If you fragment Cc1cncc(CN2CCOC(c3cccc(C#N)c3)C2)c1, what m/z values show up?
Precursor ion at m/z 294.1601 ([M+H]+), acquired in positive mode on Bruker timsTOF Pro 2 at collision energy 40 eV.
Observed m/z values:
108.0812	999
106.0653	301
107.0728	149
93.0578	105
79.0546	91
77.0389	89
94.0652	79
171.0917	29
Ion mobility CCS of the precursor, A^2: 166.9
